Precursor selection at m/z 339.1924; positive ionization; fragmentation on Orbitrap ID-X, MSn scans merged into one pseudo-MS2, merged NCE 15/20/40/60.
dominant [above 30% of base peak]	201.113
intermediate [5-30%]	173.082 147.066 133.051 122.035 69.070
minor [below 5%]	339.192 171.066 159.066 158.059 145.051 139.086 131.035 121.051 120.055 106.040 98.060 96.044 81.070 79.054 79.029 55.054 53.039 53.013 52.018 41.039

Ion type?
[M+H]+
Elemental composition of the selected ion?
C18H23N6O+
Annotated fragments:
201.113 C11H13N4+, 173.082 C9H9N4+, 159.066 C8H7N4+, 147.066 C7H7N4+, 139.086 C7H11N2O+, 133.051 C6H5N4+, 69.070 C5H9+, 41.039 C3H5+
Which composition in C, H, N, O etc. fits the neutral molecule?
C18H22N6O
Number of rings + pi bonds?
11
Which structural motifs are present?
nitrile, piperidine, pyrimidine
Give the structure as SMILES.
Cc1nc(C)c(C)c(OCC2CCN(c3nccc(C#N)n3)CC2)n1
